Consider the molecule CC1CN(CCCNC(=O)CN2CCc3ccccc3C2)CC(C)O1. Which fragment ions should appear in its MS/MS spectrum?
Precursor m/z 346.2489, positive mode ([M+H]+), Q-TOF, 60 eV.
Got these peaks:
strong (>30%): 146.097
medium (5-30%): 91.055 105.070 115.055 117.070 119.086 130.066 131.073 144.081
weak (<5%): 129.070
